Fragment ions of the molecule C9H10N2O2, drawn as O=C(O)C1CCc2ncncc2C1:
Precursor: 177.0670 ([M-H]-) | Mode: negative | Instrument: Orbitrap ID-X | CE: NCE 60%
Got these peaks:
BEGIN PEAKS
131.0608 = 30
117.0453 = 100
90.0344 = 9
END PEAKS
